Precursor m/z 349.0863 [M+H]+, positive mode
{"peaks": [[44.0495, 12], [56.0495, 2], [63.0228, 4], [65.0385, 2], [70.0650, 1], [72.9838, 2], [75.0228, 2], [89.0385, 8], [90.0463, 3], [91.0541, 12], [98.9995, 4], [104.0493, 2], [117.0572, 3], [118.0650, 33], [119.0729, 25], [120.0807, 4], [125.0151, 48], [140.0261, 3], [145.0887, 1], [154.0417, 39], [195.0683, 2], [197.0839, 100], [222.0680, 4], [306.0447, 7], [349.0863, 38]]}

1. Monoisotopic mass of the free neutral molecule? 348.0796
2. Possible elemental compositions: C13H17FN2O6S (-0.3 ppm), C18H18Cl2N2O (-1.7 ppm), C10H14F5N4O2P (+4.5 ppm); 57 CHNOPSFCl formulas within 5 ppm
3. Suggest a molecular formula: C18H18Cl2N2O
4. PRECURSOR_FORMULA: C18H19Cl2N2O+
5. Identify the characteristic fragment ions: 125.0151 = chlorobenzyl; 91.0541 = benzyl/tropylium
6. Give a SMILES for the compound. O=C(Cc1ccc(Cl)cc1)N1CCN(c2ccc(Cl)cc2)CC1
7. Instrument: Orbitrap ID-X, MSn scans merged into one pseudo-MS2
8. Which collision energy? merged NCE 20/30/40/60
